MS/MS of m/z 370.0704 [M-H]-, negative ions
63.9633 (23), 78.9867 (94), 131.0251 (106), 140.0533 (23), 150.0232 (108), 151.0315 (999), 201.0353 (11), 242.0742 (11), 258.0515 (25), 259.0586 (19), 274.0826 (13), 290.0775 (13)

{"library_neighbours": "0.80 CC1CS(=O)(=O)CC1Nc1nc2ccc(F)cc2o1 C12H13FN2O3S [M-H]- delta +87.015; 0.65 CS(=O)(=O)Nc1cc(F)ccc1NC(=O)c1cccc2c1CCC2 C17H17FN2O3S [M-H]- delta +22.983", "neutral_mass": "371.0774", "formula": "C15H18FN3O3S2", "smiles": "CC(C)(C)c1ncc(C(=O)Nc2ccc(F)cc2NS(C)(=O)=O)s1", "instrument": "Bruker timsTOF Pro 2", "collision_energy": "60 eV", "ccs": "189.7"}
